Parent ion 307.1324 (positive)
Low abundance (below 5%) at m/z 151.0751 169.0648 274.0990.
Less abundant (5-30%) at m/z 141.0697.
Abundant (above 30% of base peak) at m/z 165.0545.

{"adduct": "[M+H]+", "formula": "C20H18O3", "smiles": "COc1ccc(C(=O)Cc2ccc3ccccc3c2)c(OC)c1", "instrument": "Orbitrap ID-X", "collision_energy": "NCE 30"}
